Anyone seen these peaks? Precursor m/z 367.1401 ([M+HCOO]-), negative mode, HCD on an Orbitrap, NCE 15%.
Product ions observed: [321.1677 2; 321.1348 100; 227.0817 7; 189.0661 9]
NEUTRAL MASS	322.1430
FORMULA	C18H18N4O2
NEUTRAL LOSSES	CH2O2 (formic acid from the adduct) to 321.1348
RDBE	12
SMILES	c1(N2CC(NC(=O)c3cc4ccc(OC)cc4[nH]3)C2)ccccn1
NAME	6-methoxy-N-[1-(pyridin-2-yl)azetidin-3-yl]-1H-indole-2-carboxamide
